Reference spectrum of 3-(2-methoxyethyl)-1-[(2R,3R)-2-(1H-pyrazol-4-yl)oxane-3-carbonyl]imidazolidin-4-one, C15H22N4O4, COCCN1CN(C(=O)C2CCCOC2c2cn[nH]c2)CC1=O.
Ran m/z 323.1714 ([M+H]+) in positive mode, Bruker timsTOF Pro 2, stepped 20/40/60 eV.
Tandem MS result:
intense [above 30% of base peak]: 81.0451 [C4H5N2+]; 88.0759 [C4H10NO+]; 107.0606 [C6H7N2+]; 113.0711 [C5H9N2O+]; 135.0920 [C8H11N2+]; 143.0822 [C6H11N2O2+]; 145.0975 [C6H13N2O2+]; 179.0822 [C9H11N2O2+]; 236.1036 [C11H14N3O3+]; 323.1718 [C15H23N4O4+]. moderate [5-30%]: 80.0496 [C5H6N+]; 111.0437 [C6H7O2+]; 119.0604 [C7H7N2+]; 120.0677; 133.0762 [C8H9N2+]; 151.0505 [C7H7N2O2+]; 151.0874 [C8H11N2O+]; 181.0972 [C9H13N2O2+]; 190.0975 [C10H12N3O+]; 208.1083 [C10H14N3O2+].
Ion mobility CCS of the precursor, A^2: 168.7
